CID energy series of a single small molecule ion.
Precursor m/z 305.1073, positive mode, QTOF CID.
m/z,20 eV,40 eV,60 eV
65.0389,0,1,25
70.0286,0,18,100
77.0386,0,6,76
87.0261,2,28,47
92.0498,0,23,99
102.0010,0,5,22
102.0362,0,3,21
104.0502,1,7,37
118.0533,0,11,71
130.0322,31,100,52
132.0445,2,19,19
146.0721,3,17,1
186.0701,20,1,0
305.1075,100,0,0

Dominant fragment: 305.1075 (C14H17N4O2S+) at low energy, 70.0286 (C3H4NO+) at high energy.
Q: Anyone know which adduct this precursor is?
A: [M+H]+
Q: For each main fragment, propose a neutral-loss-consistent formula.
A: 186.0701 C7H12N3OS+; 146.0721 C8H8N3+; 132.0445 C8H6NO+; 130.0322 C5H8NOS+; 118.0533 C7H6N2+; 104.0502 C7H6N+; 102.0362 C4H8NS+; 102.0010 C3H4NOS+
Q: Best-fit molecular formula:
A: C14H16N4O2S
Q: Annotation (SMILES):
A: O=C(C1=NN(c2ccccc2)C(=O)CN1)N1CCSCC1
